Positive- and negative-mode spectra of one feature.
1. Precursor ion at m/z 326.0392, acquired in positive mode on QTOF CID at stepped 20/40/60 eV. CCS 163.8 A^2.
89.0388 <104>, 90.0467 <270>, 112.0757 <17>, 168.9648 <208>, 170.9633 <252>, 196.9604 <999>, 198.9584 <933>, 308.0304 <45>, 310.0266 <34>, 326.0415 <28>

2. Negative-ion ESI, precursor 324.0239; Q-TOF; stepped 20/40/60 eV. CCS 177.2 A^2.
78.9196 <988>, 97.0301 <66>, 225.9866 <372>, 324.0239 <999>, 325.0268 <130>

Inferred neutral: 325.0319 from 326.0392 as [M+H]+, 325.0312 from 324.0239 as [M-H]-
{"formula": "C14H16BrNO3", "fragments": "from the [M-H]- precursor, 225.9866 C9H9BrNO-, 97.0301 C5H5O2-, 78.9196 Br-", "smiles": "Cc1ccc(C(=O)N(C)C2CC(C(=O)O)C2)c(Br)c1"}
